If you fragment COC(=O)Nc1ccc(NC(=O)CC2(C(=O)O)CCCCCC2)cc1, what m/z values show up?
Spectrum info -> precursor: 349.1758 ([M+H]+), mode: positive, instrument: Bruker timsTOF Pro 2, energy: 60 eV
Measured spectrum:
- HIGH (30-100%): 94.0664 [C6H8N+], 95.0867 [C7H11+], 107.0620 [C6H7N2+], 121.0771 [C7H9N2+], 133.0409 [C7H5N2O+], 165.0661 [C8H9N2O2+]
- MID (5-30%): 67.0552 [C5H7+], 79.0554 [C6H7+], 80.0512, 91.0558, 92.0497 [C6H6N+], 93.0587 [C6H7N+], 93.0711 [C7H9+], 104.0501 [C7H6N+], 106.0293 [C6H4NO+], 108.0460 [C6H6NO+], 108.0705 [C6H8N2+], 135.0558 [C7H7N2O+], 147.0566 [C8H7N2O+]
- LOW (0-5%): 122.0610 [C7H8NO+]
CCS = 269.9
